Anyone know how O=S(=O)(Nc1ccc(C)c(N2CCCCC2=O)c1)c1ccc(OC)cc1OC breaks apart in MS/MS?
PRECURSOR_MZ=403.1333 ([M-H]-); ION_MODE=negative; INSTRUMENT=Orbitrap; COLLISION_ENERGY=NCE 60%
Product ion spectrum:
210.055	999
182.060	587
309.123	554
291.113	383
121.029	370
203.118	331
225.078	269
202.110	218
